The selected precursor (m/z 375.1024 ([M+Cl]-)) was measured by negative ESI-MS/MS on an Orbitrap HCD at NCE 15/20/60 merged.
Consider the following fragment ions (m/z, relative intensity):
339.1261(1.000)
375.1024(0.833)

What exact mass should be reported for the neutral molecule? 340.1336. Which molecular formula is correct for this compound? C18H17FN4O2. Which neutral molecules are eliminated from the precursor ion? ClH (hydrogen chloride) to 339.1261. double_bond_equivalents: 12. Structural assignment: O=C(NCCc1coc(-c2ccc(F)cc2)n1)c1n[nH]c2c1CCC2.
